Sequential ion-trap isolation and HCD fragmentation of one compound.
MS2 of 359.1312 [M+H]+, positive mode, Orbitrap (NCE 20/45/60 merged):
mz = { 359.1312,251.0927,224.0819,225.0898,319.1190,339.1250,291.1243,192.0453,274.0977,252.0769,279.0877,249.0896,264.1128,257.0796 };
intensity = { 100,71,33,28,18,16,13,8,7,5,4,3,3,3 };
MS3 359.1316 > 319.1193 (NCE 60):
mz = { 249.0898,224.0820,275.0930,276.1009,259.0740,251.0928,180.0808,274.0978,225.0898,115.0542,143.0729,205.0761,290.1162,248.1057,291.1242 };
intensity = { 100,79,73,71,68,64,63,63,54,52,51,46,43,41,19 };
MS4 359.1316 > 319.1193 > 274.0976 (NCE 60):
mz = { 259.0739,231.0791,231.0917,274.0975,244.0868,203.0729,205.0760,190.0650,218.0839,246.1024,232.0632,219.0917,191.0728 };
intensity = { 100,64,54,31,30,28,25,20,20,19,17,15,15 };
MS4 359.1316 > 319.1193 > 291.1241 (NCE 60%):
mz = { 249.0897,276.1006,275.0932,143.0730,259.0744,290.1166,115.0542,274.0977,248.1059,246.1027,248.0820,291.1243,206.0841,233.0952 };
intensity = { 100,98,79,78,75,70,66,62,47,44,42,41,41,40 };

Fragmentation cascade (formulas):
C18H17F2N4O2+ -(F2H2)-> C18H15N4O2+ -(CH3NO)-> C17H12N3O+
C18H17F2N4O2+ -(F2H2)-> C18H15N4O2+ -(CO)-> C17H15N4O+
FORMULA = C18H16F2N4O2
NAME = N-[1-(difluoromethyl)cyclopropyl]-3-{1-methyl-2-oxo-1H,2H,3H-imidazo[4,5-b]pyridin-6-yl}benzamide
SMILES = O=C(NC1(C(F)F)CC1)c1cccc(-c2cnc3[nH]c(=O)n(C)c3c2)c1
